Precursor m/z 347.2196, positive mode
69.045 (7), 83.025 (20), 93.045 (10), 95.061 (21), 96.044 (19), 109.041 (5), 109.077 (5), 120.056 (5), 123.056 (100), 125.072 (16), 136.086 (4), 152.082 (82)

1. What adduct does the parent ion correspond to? [M+H]+
2. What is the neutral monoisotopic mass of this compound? 346.2117
3. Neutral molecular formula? C17H26N6O2
4. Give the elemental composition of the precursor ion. C17H27N6O2+
5. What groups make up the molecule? methoxy; tertiary amine; morpholine; pyrazole; pyrimidine
6. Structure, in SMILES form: n1cc(C2C(CNc3nc(C)cc(OC)n3)OCCN2CC)cn1C
7. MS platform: Bruker timsTOF Pro 2
8. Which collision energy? 60 eV
9. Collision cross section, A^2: 184.6
